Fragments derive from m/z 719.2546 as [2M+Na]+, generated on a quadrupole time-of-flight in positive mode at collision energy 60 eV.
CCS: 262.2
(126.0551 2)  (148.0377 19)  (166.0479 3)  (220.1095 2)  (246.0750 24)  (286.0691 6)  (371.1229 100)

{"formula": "C17H20N2O6", "fragments": "286.0691 C13H13NNaO5+; 246.0750 C13H12NO4+; 166.0479 C6H9NNaO3+; 148.0377 C6H7NNaO2+", "smiles": "CCOc1ccc(C(=O)NCC(=O)OCC(=O)N2CCCC2=O)cc1"}
